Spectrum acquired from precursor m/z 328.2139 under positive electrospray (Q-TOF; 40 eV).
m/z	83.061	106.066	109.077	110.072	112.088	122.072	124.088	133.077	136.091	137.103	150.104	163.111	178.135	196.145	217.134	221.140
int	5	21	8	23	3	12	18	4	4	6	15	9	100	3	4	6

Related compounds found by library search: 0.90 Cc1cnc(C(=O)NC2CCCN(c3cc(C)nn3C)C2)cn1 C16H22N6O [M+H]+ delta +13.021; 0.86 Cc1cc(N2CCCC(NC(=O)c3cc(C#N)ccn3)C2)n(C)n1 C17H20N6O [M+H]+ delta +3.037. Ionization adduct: [M+H]+. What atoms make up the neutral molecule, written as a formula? C18H25N5O. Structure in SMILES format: Cc1cc(N2CCCC(NC(=O)c3ccc(C)c(C)n3)C2)n(C)n1. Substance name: N-[1-(1,3-dimethyl-1H-pyrazol-5-yl)piperidin-3-yl]-5,6-dimethylpyridine-2-carboxamide.
